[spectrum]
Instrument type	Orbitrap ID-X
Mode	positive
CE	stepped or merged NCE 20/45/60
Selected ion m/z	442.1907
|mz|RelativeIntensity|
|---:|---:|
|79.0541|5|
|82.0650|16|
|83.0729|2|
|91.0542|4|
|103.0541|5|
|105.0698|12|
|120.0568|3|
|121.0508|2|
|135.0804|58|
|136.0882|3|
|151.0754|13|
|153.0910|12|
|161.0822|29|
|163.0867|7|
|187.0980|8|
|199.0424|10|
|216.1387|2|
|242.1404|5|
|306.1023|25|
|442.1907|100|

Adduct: [M+H]+
Precursor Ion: C22H28N5O3S+
Formula: C22H27N5O3S
Smiles: COc1cc(C)c(S(=O)(=O)N2CCC(c3nnc4ccc(C5CC5)nn34)CC2)cc1C
